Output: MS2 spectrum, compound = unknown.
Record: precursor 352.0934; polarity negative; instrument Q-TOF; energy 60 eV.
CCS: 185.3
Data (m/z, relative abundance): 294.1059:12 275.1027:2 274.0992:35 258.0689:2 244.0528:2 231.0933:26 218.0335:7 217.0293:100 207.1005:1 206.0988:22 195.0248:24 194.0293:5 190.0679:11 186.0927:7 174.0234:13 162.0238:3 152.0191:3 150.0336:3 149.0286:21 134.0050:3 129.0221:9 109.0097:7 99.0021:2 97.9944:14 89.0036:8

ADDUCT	[M-H]-
NEUTRAL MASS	353.1010
PRECURSOR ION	C16H16F2N3O2S-
FORMULA	C16H17F2N3O2S
GROUPS	amide; benzene ring; thiazole; aryl fluoride
SMILES	CC(C)(C)CC(=O)Nc1c(F)cc(C(=O)Nc2nccs2)cc1F
